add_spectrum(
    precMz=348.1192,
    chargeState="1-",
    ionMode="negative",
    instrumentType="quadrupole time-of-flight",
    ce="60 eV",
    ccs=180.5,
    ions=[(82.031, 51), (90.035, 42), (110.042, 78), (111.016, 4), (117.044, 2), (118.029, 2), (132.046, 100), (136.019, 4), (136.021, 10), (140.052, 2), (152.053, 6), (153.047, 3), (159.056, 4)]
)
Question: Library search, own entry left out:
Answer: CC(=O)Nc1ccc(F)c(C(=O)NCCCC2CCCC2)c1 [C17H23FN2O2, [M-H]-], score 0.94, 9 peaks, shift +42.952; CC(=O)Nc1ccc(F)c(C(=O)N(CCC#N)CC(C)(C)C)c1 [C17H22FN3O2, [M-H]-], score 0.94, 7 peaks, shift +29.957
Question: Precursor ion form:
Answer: [M-H]-
Question: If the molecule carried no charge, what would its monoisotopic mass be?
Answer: 349.1260
Question: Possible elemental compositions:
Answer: C11H20ClN7O4 (-0.2 ppm), C10H20FN9S2 (-0.7 ppm), C17H20FN3O2S (+1.3 ppm), C10H17F2N9OS (+5.7 ppm), C10H20F4N5O2P (-7.4 ppm); 76 CHNOPSFCl formulas within 10 ppm
Question: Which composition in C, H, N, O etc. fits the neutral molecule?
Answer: C17H20FN3O2S
Question: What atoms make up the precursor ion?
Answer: C17H19FN3O2S-
Question: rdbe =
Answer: 9
Question: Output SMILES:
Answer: CCc1nc(CCNC(=O)c2cc(NC(C)=O)ccc2F)sc1C
